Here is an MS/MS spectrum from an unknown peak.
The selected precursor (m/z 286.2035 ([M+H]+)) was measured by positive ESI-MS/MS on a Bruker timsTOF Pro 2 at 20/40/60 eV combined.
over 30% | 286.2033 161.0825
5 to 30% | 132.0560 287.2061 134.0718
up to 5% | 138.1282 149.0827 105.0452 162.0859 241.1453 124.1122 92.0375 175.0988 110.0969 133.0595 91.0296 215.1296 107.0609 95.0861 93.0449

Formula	C16H23N5
Smiles	Cc1nc(N2CCC3(CCCN(C)C3)C2)c2cc[nH]c2n1
